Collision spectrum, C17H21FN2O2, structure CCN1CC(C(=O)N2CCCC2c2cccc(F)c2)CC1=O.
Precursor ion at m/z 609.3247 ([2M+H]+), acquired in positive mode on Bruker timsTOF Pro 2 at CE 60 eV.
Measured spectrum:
**strong [over 30%]** 248.108, 305.166
**medium [5 to 30%]** 84.044, 100.040
**weak [up to 5%]** 140.069
CCS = 235.7
